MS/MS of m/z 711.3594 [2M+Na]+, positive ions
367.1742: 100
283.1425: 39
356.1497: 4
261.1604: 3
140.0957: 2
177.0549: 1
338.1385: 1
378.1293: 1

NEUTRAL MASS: 344.1848
FORMULA: C18H24N4O3
PRECURSOR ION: C36H48N8NaO6+
RDBE: 9
SMILES: Cc1noc(C2CN(C(=O)COc3ccc(C)c(C)c3)CCN2C)n1
INSTRUMENT: Bruker timsTOF Pro 2
COLLISION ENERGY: 20/40/60 eV combined
CCS: 261.6
